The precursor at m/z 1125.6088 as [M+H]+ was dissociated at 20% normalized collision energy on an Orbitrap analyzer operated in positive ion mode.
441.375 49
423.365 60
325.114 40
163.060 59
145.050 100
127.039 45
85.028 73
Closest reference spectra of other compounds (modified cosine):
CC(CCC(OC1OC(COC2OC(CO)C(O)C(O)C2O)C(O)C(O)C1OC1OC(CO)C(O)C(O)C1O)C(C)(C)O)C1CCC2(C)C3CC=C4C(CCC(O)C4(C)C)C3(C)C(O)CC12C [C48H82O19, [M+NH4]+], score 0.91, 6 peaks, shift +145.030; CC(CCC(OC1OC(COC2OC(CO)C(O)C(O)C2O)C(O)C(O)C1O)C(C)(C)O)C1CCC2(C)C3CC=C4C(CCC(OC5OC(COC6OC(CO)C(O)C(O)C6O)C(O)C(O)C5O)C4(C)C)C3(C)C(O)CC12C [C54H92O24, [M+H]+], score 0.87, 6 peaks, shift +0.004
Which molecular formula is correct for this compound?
C54H92O24
Which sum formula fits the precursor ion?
C54H93O24+
NP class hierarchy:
Terpenoids > Triterpenoids > Cucurbitane triterpenoids
Enter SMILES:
CC(CCC(OC1OC(CO)C(O)C(O)C1OC1OC(CO)C(O)C(O)C1O)C(C)(C)O)C1CCC2(C)C3CC=C4C(CCC(OC5OC(COC6OC(CO)C(O)C(O)C6O)C(O)C(O)C5O)C4(C)C)C3(C)C(O)CC12C
Assigned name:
Mogroside IV
The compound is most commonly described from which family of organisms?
Cucurbitaceae
